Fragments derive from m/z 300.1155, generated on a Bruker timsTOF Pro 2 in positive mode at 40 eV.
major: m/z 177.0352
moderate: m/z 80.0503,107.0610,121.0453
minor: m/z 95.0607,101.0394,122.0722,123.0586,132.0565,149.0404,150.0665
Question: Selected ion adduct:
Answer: [M+H]+
Question: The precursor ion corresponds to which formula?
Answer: C16H15FN3O2+
Question: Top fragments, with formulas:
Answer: 177.0352 C10H6FO2+; 150.0665 C7H8N3O+; 121.0453 C8H6F+
Question: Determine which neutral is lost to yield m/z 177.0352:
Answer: C6H9N3
Question: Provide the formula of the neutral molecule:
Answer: C16H14FN3O2
Question: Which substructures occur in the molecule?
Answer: amide; benzene ring; furan; pyrazole; aryl fluoride
Question: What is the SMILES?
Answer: c12cn[nH]c1CN(C(=O)c1cc3c(C)ccc(F)c3o1)CC2
